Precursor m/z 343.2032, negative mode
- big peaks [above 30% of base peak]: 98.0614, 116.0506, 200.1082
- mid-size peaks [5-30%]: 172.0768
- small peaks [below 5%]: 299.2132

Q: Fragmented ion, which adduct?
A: [M-H]-
Q: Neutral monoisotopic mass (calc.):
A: 344.2100
Q: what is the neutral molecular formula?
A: C20H28N2O3
Q: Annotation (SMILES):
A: CC1CCCCN1Cc1ccccc1CNC(=O)C1(C(=O)O)CCC1
Q: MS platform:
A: Bruker timsTOF Pro 2
Q: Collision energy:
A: 40 eV
Q: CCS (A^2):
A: 189.4
